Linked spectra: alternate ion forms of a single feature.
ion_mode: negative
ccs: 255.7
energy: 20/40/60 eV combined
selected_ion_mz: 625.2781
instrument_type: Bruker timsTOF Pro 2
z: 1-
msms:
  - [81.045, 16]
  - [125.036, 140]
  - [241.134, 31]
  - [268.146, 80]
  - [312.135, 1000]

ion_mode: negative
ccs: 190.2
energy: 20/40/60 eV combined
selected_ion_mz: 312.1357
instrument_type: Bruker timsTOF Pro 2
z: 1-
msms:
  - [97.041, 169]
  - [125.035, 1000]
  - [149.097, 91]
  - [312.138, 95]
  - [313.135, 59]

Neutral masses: 313.1427 from 625.2781 as [2M-H]-, 313.1430 from 312.1357 as [M-H]-.
Neutral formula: C17H19N3O3. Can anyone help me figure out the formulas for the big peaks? from the [2M-H]- precursor, 312.135 C17H18N3O3-; 268.146 C16H18N3O-; 125.036 C5H5N2O2-. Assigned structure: c1ccc(C2(C)CC(NC(=O)c3cc(C(=O)O)nn3C)C2)cc1. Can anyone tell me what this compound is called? 1-methyl-5-[(3-methyl-3-phenylcyclobutyl)carbamoyl]-1H-pyrazole-3-carboxylic acid.
